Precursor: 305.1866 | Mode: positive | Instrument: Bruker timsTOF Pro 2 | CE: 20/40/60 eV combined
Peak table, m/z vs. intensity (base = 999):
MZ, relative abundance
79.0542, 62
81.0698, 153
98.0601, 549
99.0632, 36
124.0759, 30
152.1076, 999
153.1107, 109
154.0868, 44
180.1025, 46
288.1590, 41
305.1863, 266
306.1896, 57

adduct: [M+H]+
neutral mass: 304.1787
precursor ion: C17H25N2O3+
fragments: 152.1076 C9H14NO+, 98.0601 C5H8NO+, 81.0698 C6H9+
formula: C17H24N2O3
rdbe: 7
groups: amide; methoxy; aniline nitrogen; benzene ring
smiles: C1C=CCCC1C(=O)NCCNc1cc(OC)cc(OC)c1
